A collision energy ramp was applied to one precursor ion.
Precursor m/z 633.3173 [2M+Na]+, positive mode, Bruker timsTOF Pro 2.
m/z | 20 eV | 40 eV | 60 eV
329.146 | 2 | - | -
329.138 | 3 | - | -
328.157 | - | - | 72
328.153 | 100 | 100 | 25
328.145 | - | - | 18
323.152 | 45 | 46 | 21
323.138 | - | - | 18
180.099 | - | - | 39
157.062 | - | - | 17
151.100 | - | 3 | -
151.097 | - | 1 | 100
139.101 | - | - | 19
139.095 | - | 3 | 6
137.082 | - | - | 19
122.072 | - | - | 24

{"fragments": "328.153 C17H23NNaO4+, 180.099 C8H15NNaO2+, 139.101 C8H13NO+, 122.072 C8H10O+", "formula": "C17H23NO4", "smiles": "COc1cccc(C(C)CC(=O)N2CCC(C(=O)O)CC2)c1"}
